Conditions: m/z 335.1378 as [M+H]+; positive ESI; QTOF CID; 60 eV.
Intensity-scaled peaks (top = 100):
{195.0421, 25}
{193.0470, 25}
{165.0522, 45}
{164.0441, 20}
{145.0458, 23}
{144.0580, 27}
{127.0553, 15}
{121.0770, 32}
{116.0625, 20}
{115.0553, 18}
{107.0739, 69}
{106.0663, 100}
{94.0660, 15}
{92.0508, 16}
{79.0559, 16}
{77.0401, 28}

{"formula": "C18H17F3N2O", "smiles": "Cc1ccc(CNC(=O)C2CC2c2cccc(C(F)(F)F)c2)cn1"}
